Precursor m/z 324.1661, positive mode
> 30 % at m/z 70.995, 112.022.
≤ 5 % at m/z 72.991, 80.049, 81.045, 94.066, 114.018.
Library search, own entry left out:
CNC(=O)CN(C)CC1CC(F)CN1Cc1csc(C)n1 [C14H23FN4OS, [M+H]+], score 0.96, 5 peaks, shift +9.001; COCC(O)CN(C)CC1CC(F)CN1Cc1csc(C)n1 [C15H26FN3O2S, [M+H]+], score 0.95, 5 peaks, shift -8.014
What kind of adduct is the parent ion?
[M+H]+
Top-ranked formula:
C15H22FN5S
Composition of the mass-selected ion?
C15H23FN5S+
Major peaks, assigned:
112.022 C5H6NS+
Write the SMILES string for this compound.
Cc1nc(CN2CC(F)CC2CN(C)Cc2cc[nH]n2)cs1
Which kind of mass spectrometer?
Bruker timsTOF Pro 2
Collision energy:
60 eV
CCS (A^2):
168.9
